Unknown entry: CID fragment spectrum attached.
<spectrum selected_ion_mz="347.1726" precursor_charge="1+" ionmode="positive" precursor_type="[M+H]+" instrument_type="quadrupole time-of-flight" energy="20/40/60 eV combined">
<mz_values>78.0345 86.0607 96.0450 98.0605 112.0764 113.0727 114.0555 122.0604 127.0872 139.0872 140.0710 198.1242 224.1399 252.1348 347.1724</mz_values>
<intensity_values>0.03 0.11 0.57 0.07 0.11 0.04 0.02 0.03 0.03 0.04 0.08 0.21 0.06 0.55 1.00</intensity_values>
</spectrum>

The [M+H]+ assignment implies a neutral mass of 347.1726 - 1.0073 = 346.1653 Da.
The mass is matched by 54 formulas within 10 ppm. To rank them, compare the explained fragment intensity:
C14H23FN4O5 +0.2 ppm, 98%
C10H22N10O2S +1.5 ppm, 98%
C17H22N4O4 +3.5 ppm, 98%
Parsimony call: C17H22N4O4 (+3.5 ppm, RDBE 9) beats C14H23FN4O5, which covers the fragments equally but needs more heteroatom kinds.
Proposed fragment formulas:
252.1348 C12H18N3O3+, loss of C5H5NO
198.1242 C9H16N3O2+, loss of C8H7NO2
112.0764 C6H10NO+, loss of C11H13N3O3
96.0450 C5H6NO+, loss of C12H17N3O3
86.0607 C4H8NO+, loss of C13H15N3O3
ID: CC(Oc1cccnc1)C(=O)N1CCOC(c2nnc(C(C)C)o2)C1  FORMULA: C17H22N4O4
